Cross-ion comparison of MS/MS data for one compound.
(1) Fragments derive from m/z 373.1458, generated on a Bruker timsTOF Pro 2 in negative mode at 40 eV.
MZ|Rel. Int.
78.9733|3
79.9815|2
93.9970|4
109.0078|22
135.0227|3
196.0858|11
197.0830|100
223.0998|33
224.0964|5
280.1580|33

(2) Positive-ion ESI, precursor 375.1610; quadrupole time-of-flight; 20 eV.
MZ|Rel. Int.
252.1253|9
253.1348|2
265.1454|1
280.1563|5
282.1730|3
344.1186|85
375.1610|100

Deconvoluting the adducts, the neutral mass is 374.1531 from 373.1458 as [M-H]-, 374.1537 from 375.1610 as [M+H]+.
What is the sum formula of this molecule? C17H22N6O2S. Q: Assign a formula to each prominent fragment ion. from the [M+H]+ precursor, 344.1186 C16H18N5O2S+, 282.1730 C16H20N5+, 280.1563 C16H18N5+, 252.1253 C14H14N5+. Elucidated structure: CNS(=O)(=O)NC1CCN(c2nc3cc(C)nn3c3ccccc23)CC1.
